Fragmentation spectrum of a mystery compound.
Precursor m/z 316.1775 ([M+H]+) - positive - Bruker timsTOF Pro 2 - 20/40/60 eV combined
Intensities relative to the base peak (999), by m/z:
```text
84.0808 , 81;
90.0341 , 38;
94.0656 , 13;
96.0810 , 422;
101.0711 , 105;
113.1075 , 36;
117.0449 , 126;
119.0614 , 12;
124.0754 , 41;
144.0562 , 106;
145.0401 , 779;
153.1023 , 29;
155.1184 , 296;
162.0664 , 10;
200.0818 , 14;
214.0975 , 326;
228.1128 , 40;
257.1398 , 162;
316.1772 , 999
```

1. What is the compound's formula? C16H21N5O2
2. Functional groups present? amide, tertiary amine, pyridine, piperidine, imidazole
3. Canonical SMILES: CNC(=O)CN1CCC(NC(=O)c2cn3ccccc3n2)CC1
4. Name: N-{1-[(methylcarbamoyl)methyl]piperidin-4-yl}imidazo[1,2-a]pyridine-2-carboxamide
